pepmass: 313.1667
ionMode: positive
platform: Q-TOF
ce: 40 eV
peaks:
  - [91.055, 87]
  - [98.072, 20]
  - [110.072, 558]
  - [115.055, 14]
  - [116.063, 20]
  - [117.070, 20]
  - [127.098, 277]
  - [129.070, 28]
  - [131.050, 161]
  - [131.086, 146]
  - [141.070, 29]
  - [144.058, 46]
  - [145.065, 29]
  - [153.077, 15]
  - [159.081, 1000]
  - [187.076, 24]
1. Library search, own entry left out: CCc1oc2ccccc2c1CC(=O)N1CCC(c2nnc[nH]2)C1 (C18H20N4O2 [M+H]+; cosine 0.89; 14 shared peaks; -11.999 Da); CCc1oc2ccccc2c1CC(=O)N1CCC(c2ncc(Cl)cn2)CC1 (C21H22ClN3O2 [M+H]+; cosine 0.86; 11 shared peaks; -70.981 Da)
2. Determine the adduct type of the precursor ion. [M+H]+
3. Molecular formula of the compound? C17H20N4O2
4. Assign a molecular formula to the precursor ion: C17H21N4O2+
5. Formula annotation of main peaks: 159.081 C11H11O+, 131.086 C10H11+, 131.050 C9H7O+, 127.098 C5H11N4+, 110.072 C5H8N3+
6. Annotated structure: CCc1oc2ccccc2c1CC(=O)NCCc1ncn(C)n1
